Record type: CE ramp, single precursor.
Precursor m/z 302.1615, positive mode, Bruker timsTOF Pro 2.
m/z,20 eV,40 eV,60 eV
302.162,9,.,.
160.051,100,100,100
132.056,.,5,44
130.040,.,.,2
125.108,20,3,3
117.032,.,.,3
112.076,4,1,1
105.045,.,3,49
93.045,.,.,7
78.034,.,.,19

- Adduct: [M+H]+
- Candidate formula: C15H19N5O2
- Any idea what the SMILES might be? n12ccc(C)nc1c(C(=O)N(C)CCN1CCCC1=O)cn2
